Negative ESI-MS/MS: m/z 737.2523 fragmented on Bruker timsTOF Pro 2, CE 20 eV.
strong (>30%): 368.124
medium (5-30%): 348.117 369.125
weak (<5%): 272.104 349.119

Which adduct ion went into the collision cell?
[2M-H]-
Neutral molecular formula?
C17H18F3N3O3
Parent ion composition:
C34H35F6N6O6-
Fragment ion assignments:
348.117 C17H16F2N3O3-; 272.104 C14H14N3O3-
Structure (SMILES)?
O=C(c1cnn(CCC(F)(F)F)c1)N1CCOC(c2cccc(O)c2)C1
What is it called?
3-{4-[1-(3,3,3-trifluoropropyl)-1H-pyrazole-4-carbonyl]morpholin-2-yl}phenol
